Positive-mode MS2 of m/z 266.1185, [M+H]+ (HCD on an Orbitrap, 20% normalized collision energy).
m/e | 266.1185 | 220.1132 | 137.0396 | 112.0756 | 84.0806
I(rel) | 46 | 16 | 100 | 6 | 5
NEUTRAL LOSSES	CH2O2 (formic acid (or H2O + CO)) to 220.1132
FORMULA	C14H16FNO3
GROUPS	carboxylic acid, amide, benzene ring, pyrrolidine, aryl fluoride
SMILES	Cc1ccc(C(=O)N2CCC(C)(C(=O)O)C2)c(F)c1
